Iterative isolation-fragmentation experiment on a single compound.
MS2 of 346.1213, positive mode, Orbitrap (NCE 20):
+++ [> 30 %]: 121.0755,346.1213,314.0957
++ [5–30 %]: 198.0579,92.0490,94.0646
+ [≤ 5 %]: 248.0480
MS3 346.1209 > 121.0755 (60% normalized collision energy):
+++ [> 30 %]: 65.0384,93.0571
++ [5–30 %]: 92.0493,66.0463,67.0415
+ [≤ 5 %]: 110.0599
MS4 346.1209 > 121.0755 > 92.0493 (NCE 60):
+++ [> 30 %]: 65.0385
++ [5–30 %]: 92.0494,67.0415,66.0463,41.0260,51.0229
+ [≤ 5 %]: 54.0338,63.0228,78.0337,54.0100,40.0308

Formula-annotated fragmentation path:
C17H20N3O3S+ -(C10H11NO3S)-> C7H9N2+ -(CH3N)-> C6H6N+
{"adduct": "[M+H]+", "formula": "C17H19N3O3S", "smiles": "c1(C(=O)OC)c(NC(=O)CNCc2cccnc2)sc2c1CCC2"}
